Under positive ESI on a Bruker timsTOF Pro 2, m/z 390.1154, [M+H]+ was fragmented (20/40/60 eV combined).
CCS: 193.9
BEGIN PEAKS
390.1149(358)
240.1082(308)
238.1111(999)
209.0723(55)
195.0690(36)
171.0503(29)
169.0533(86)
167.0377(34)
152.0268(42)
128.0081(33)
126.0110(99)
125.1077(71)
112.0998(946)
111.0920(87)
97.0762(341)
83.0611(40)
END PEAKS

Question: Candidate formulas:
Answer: C18H20ClN5OS (+1.1 ppm), C20H17F2NO5 (+1.7 ppm), C13H15ClF3N9 (-2.5 ppm), C13H26ClFN3O3PS (-6.1 ppm), C20H18ClF2N3O (-6.5 ppm); 139 CHNOPSFCl formulas within 10 ppm
Question: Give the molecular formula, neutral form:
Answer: C18H20ClN5OS
Question: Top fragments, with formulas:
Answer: 238.1111 C12H17ClN3+, 112.0998 C6H12N2+, 97.0762 C5H9N2+
Question: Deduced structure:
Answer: CC(c1nc(-c2cccs2)no1)N1CCN(Cc2ncccc2Cl)CC1
